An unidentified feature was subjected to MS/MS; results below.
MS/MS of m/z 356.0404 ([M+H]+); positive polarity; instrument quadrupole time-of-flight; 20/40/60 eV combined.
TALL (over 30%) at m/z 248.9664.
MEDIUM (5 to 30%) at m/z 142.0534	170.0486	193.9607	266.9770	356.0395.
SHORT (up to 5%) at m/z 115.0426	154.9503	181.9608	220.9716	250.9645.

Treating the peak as [M+H]+ leaves a neutral of 356.0404 - 1.0073 = 355.0331 Da.
The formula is C17H14BrN3O (+3.1 ppm, RDBE 12).
Going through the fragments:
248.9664 C10H6BrN2O+, loss of C7H9N
170.0486 C10H6N2O+, loss of C7H9BrN
142.0534 C9H6N2+, loss of C8H9BrNO
115.0426 C8H5N+, loss of C9H10BrN2O
Portions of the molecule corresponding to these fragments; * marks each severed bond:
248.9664 *C(=O)c1cn(-c2ccc(Br)cc2)cn1
170.0486 *C(=O)c1cn(-c2ccc(*)cc2)cn1
142.0534 *c1ccc(-n2cnc(*)c2)cc1
Formula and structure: C17H14BrN3O; CN(C(=O)c1cn(-c2ccc(Br)cc2)cn1)c1ccccc1
